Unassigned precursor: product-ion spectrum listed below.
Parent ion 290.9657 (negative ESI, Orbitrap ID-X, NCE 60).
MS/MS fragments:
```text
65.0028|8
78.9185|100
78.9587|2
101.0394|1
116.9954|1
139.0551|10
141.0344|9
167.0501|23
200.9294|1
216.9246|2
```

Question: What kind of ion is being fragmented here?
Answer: [M-H]-
Question: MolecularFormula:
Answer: C13H9BrO3
Question: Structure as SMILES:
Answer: c1cccc(-c2cc(Br)c(O)c(C(=O)O)c2)c1
